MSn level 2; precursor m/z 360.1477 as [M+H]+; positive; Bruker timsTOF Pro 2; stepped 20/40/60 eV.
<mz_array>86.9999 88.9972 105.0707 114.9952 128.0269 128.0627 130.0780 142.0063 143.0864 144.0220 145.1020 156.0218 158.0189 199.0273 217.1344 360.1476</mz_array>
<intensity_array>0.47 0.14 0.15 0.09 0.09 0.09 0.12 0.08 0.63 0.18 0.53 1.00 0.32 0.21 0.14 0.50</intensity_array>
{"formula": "C19H22ClN3O2", "precursor_ion": "C19H23ClN3O2+", "name": "N-[(5-chloro-6-methoxypyridin-3-yl)methyl]-3-[(3-methylphenyl)methyl]azetidine-1-carboxamide", "smiles": "c1nc(OC)c(Cl)cc1CNC(=O)N1CC(Cc2cccc(C)c2)C1"}
